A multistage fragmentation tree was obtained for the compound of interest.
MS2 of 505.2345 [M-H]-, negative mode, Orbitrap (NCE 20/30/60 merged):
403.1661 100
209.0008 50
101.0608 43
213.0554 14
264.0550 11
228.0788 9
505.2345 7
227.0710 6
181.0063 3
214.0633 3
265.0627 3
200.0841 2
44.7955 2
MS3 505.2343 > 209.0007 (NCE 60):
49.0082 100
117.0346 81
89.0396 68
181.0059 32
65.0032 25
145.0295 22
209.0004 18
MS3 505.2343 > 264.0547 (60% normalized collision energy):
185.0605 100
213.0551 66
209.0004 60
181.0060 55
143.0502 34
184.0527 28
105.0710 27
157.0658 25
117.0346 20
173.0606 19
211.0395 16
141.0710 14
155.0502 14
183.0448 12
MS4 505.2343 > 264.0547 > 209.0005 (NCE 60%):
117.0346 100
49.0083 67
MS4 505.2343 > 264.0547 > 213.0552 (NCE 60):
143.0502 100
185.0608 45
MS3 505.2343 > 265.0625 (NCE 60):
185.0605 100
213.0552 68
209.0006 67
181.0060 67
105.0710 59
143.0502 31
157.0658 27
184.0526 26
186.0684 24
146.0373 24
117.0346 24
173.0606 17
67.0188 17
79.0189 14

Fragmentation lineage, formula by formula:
C28H38ClO6- -(C14H25O3)-> C14H13ClO3- -(CH4Cl)-> C13H9O3-
C28H38ClO6- -(C14H24O3)-> C14H14ClO3-
1. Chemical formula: C28H39ClO6
2. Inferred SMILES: CC(=CCc1c(O)c(Cl)c(C)c(C=O)c1O)C(CC1(C)C(C)CCC(=O)C1C)OC(=O)CC(C)C
3. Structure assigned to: Cylindrol A4
